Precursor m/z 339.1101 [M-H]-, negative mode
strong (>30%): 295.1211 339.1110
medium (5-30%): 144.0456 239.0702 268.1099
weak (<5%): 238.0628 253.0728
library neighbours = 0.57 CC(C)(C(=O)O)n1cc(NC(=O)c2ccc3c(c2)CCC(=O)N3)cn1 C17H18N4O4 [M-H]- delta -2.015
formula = C17H16N4O4
fragments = 295.1211 C16H15N4O2-, 253.0728 C13H9N4O2-, 144.0456 C9H6NO-
smiles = CC(C)(C(=O)O)n1cc(NC(=O)c2cc(O)nc3ccccc23)cn1
instrument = Bruker timsTOF Pro 2
collision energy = 20 eV
ccs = 174.8
